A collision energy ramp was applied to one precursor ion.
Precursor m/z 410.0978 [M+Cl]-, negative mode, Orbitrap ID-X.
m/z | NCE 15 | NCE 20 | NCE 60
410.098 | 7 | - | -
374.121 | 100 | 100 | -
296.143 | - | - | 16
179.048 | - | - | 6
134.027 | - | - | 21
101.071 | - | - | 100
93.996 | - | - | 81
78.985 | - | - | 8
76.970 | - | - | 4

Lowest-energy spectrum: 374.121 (C15H24N3O4S2-) on top. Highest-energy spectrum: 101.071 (C4H9N2O-) on top.
- Assign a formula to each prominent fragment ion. 374.121 C15H24N3O4S2-; 296.143 C14H22N3O2S-; 134.027 C4H8NO2S-; 101.071 C4H9N2O-; 93.996 CH4NO2S-
- Molecular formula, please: C15H25N3O4S2
- Structure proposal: CC(C)(NS(C)(=O)=O)C(=O)NCC(c1cccs1)N1CCOCC1
